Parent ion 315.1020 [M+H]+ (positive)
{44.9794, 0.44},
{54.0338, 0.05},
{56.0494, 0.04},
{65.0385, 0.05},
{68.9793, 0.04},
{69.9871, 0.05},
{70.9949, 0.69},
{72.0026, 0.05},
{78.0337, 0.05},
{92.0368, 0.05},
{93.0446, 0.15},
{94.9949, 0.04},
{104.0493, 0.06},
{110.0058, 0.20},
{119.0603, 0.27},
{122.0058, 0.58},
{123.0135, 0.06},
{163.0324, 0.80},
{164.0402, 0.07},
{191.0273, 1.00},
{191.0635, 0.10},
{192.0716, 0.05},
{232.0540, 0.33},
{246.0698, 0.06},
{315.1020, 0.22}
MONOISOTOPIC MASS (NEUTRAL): 314.0950. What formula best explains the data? C14H14N6OS. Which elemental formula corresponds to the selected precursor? C14H15N6OS+. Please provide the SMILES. Cc1nc(-n2cccc2)sc1C(=O)N1CC(n2ccnn2)C1. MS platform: Orbitrap ID-X, MSn scans merged into one pseudo-MS2. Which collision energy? stepped or merged NCE 20/30/40/60.
